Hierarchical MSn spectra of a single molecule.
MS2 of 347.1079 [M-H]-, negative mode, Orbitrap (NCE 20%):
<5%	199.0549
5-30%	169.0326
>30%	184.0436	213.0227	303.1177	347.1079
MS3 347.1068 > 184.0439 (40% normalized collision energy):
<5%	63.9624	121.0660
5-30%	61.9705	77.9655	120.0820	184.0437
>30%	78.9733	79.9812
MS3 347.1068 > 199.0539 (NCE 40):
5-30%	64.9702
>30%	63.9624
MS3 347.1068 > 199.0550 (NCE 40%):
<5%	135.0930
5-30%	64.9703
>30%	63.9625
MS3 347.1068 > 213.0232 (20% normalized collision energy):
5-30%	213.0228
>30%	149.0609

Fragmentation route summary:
C17H19N2O4S- -(C9H9NO2)-> C8H10NO2S-
C17H19N2O4S- -(C9H8O2)-> C8H11N2O2S-
C17H19N2O4S- -(C8H10N2)-> C9H9O4S-
Candidate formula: C17H20N2O4S
Report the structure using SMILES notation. CCc1cccnc1CNS(=O)(=O)c1cc(C(=O)O)cc(C)c1C
